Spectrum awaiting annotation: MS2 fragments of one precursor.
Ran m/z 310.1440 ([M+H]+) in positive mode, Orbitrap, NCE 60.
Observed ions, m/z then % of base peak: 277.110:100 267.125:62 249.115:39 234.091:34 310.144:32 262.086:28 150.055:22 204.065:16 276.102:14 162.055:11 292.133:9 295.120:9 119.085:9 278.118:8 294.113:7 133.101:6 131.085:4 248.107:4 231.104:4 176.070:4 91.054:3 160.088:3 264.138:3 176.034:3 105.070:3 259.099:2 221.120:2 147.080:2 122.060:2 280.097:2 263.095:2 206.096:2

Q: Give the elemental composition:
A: C19H19NO3
Q: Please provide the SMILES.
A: COc1ccc2c(=O)c(-c3c(C)cc(C)cc3C)c(O)[nH]c2c1
